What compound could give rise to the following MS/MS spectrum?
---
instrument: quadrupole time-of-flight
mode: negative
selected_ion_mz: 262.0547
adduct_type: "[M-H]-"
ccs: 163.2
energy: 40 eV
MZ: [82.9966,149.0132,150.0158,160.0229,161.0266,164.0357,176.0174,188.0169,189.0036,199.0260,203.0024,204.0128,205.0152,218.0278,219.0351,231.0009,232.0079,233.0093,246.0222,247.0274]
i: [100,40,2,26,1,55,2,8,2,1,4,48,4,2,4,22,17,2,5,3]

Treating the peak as [M-H]- leaves a neutral of 262.0547 + 1.0073 = 263.0620 Da.
Candidate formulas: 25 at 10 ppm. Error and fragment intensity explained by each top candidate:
C5H15ClFN5O2S +0.3 ppm, 97%
C13H13NO3S +1.4 ppm, 98%
C10H14FNO4S -3.0 ppm, 94%
C7H14N5O2PS +5.3 ppm, 92%
C8H13F4NO2S +6.3 ppm, 89%
C13H13NO3S is favoured by the fragmentation data (+1.4 ppm; RDBE 8).
Peak-by-peak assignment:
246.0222 C12H8NO3S-, loss of CH4
232.0079 C11H6NO3S-, loss of C2H6
231.0009 C11H5NO3S-, loss of C2H7
219.0351 C11H9NO2S-, loss of C2H3O
204.0128 C10H6NO2S-, loss of C3H6O
203.0024 C10H5NO2S-, loss of C3H7O
188.0169 C10H6NOS-, loss of C3H6O2
164.0357 C8H6NO3-, loss of C5H6S
82.9966 C4H3S-, loss of C9H9NO3
In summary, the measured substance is COc1cc(NC(=O)c2ccsc2)cc(OC)c1, of composition C13H13NO3S.
